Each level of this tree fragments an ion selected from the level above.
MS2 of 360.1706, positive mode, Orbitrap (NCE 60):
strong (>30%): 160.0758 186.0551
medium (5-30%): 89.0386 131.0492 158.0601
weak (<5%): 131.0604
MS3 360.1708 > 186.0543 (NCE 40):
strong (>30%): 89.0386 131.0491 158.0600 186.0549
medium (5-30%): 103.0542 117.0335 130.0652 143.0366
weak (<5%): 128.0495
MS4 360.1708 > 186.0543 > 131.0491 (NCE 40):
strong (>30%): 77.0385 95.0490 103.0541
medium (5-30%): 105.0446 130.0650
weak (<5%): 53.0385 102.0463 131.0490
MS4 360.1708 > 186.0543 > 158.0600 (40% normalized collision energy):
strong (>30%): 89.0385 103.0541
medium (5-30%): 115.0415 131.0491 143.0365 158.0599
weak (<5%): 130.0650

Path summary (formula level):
C22H22N3O2+ -(C11H14N2)-> C11H8NO2+ -(C2HNO)-> C9H7O+
C22H22N3O2+ -(C11H14N2)-> C11H8NO2+ -(CO)-> C10H8NO+
{"adduct": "[M+H]+", "formula": "C22H21N3O2", "smiles": "c1(NC(=O)c2cn(C)c(=O)c3ccccc23)cccc2c1ccn2C(C)C"}
